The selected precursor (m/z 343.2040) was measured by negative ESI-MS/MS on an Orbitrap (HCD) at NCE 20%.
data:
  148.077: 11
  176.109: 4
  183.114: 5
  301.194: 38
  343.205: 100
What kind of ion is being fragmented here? [M-H]-
Empirical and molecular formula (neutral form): C20H28N2O3
Structure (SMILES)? CCc1cccc2c1OCCC2NC(=O)C1(NC(C)=O)CCCCC1
